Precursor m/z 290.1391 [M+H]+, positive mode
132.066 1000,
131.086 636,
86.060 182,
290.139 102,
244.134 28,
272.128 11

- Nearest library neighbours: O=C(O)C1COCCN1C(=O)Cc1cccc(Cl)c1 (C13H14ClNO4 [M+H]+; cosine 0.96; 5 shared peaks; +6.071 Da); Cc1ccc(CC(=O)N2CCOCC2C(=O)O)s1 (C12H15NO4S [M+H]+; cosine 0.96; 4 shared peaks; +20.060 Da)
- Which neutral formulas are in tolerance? C8H21ClFN5O3 (+0.4 ppm), C16H19NO4 (+1.4 ppm), C11H22F3NO2S (-1.8 ppm), C13H20FNO5 (-2.5 ppm), C7H18F3N7S (+7.5 ppm); 22 CHNOPSFCl formulas within 10 ppm
- Top-ranked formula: C16H19NO4
- Which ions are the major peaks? 132.066 C5H10NO3+; 131.086 C10H11+; 86.060 C4H8NO+
- Which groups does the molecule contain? carboxylic acid; amide; benzene ring; morpholine
- Output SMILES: O=C(O)C1COCCN1C(=O)Cc1ccc2c(c1)CCC2
- Instrument: Bruker timsTOF Pro 2
- Collision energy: 20 eV
- Collision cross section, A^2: 169.6
